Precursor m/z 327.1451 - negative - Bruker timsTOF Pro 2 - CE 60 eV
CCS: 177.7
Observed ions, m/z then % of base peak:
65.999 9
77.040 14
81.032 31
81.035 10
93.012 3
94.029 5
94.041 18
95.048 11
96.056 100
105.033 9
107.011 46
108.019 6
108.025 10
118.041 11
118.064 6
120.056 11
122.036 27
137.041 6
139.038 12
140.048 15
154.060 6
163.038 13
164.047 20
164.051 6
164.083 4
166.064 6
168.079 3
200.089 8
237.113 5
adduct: [M-H]-
formula: C17H20N4O3
rdbe: 10
smiles: CCOC(=O)c1cnn(C)c1NC(=O)CN1CCc2ccccc21
